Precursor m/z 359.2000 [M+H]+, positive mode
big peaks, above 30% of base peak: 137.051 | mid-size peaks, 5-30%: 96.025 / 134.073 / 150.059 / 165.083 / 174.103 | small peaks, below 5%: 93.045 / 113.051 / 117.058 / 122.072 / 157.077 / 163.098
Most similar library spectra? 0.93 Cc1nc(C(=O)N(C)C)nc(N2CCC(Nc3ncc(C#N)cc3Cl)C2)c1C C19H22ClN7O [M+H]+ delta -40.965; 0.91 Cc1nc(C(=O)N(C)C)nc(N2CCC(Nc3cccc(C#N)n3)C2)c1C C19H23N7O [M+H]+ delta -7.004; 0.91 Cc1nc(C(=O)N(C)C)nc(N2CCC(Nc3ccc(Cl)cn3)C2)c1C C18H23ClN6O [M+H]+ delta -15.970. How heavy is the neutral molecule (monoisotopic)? 358.1917. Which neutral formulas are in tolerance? C18H23FN6O (+2.8 ppm), C19H32Cl2N2 (-4.3 ppm), C18H31O5P (+5.1 ppm); 51 CHNOPSFCl formulas within 10 ppm. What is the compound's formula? C18H23FN6O. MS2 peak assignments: 165.083 C9H10FN2+; 150.059 C8H7FN2+; 137.051 C7H6FN2+; 122.072 C6H8N3+; 113.051 C5H6FN2+; 96.025 C5H3FN+; 93.045 C5H5N2+. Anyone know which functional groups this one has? amide; pyridine; pyrrolidine; pyrimidine; aryl fluoride. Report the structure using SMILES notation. c1ccnc(NC2CCN(c3nc(C(=O)N(C)C)nc(C)c3C)C2)c1F. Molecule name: 4-[(3R)-3-[(3-fluoropyridin-2-yl)amino]pyrrolidin-1-yl]-N,N,5,6-tetramethylpyrimidine-2-carboxamide. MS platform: Bruker timsTOF Pro 2. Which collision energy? 60 eV. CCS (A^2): 182.4.
